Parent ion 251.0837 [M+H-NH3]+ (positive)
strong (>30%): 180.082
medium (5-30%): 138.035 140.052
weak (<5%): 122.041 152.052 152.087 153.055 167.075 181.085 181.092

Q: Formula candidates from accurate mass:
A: C12H14FN3O3 (+3.9 ppm), C7H15ClFN7O (+7.1 ppm), C7H12F3N7O (-9.6 ppm); 19 CHNOPSFCl formulas within 10 ppm
Q: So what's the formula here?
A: C12H14FN3O3
Q: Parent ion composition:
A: C12H12FN2O3+
Q: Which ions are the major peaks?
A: 180.082 C10H11FNO+, 167.075 C9H10FNO+, 140.052 C7H7FNO+, 138.035 C7H5FNO+
Q: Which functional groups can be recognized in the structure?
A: amide, imide, aniline nitrogen, urea, benzene ring, aryl fluoride
Q: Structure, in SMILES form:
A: CC1CN(CC(=O)NC(N)=O)c2cccc(F)c2O1
Q: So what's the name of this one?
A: [2-(8-fluoro-2-methyl-3,4-dihydro-2H-1,4-benzoxazin-4-yl)acetyl]urea
Q: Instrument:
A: Bruker timsTOF Pro 2
Q: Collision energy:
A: 20 eV
Q: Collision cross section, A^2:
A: 159.6
